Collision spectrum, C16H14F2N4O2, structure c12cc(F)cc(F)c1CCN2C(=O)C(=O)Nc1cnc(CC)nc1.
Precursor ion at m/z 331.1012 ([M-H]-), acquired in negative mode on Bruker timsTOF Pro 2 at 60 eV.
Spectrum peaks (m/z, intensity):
87.025;3,
107.030;6,
127.037;10,
132.026;8,
152.032;100,
154.048;19
Collision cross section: 178.7
